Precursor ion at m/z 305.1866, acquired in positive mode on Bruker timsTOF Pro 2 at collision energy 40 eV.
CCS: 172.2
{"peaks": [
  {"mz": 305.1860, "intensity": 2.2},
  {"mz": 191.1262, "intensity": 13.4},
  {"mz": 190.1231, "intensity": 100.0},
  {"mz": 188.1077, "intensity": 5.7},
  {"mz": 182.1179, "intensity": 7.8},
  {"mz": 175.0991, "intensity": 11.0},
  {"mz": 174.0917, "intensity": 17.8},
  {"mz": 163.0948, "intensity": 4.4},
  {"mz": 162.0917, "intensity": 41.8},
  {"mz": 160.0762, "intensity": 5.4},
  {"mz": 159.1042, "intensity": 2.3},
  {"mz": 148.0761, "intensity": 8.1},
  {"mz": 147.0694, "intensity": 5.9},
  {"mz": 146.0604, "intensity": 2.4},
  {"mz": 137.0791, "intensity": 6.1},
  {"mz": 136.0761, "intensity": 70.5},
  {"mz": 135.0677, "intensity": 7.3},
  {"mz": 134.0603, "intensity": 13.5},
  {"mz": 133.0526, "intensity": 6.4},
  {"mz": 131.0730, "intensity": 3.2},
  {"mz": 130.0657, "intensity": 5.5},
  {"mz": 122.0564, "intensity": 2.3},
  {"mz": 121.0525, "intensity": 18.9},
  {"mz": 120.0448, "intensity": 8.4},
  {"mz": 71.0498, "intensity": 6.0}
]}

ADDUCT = [M+H]+
FORMULA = C17H24N2O3
SMILES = COc1ccccc1N1CCC(NC(=O)C2CCCO2)CC1
